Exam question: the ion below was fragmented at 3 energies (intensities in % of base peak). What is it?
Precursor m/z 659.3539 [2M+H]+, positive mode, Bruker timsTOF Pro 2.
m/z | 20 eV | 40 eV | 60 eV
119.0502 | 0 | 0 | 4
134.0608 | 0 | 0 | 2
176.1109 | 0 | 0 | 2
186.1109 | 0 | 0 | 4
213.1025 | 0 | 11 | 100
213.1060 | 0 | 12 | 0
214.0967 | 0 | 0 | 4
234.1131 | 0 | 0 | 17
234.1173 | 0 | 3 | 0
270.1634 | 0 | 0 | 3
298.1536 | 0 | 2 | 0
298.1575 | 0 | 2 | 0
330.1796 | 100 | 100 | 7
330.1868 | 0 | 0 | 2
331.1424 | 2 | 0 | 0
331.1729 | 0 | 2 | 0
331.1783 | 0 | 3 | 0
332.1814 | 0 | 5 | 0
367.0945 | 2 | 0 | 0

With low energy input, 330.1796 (C18H24N3O3+) is the prominent product ion; with high energy input, 213.1025 (C13H13N2O+) is.
Question: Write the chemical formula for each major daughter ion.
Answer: 330.1796 C18H24N3O3+; 234.1131 C13H16NO3+; 213.1025 C13H13N2O+
Question: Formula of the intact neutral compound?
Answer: C18H23N3O3
Question: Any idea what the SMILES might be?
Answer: COC(=O)C(C)(C)NC(=O)c1cccc(Cn2nc(C)cc2C)c1
Question: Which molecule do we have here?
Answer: methyl 2-({3-[(3,5-dimethyl-1H-pyrazol-1-yl)methyl]phenyl}formamido)-2-methylpropanoate
